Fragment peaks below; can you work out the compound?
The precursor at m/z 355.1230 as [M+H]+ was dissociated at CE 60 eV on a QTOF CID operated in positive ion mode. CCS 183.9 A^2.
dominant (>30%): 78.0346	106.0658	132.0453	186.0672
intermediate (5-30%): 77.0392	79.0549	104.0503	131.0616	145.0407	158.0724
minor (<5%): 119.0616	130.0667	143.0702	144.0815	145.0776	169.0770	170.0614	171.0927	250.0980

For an [M+H]+ ion, the uncharged species has mass 355.1230 - 1.0073 = 354.1157 Da.
10 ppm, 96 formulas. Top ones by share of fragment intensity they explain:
C18H18N4O2S +1.9 ppm, 100%
C16H23N2O3PS -2.8 ppm, 100%
C17H20ClFN2O3 +3.0 ppm, 100%
Tie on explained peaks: C18H18N4O2S vs C16H23N2O3PS. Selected C18H18N4O2S at +1.9 ppm, RDBE 12.
What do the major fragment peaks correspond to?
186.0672 C10H8N3O+, loss of C8H11NOS
132.0453 C8H6NO+, loss of C10H13N3OS
106.0658 C7H8N+, loss of C11H11N3O2S
78.0346 C5H4N+, loss of C13H15N3O2S
77.0392 C6H5+, loss of C12H14N4O2S; phenyl
Substructures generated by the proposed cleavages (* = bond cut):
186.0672 *C(=O)c1cnn(-c2ccccn2)c1C
132.0453 *Cc1ccccc1NC(*)=O
106.0658 *Cc1ccccc1N*
78.0346 *c1ccccn1
We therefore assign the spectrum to Cc1c(C(=O)Nc2ccccc2CS(C)=O)cnn1-c1ccccn1, a compound of formula C18H18N4O2S.
